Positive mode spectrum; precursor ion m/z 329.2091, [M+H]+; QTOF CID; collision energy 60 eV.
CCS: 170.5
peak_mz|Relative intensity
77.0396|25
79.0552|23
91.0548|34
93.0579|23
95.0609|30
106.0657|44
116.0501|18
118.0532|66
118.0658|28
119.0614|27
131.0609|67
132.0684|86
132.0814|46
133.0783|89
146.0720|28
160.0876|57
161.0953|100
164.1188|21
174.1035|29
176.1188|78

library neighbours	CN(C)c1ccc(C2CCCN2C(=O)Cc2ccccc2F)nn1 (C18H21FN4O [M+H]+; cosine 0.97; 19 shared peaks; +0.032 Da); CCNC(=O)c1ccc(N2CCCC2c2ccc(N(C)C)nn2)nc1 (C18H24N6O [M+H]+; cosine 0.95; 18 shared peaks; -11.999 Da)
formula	C17H24N6O
smiles	CN(C)c1ccc(C2CCCN2C(=O)CCc2ccnn2C)nn1
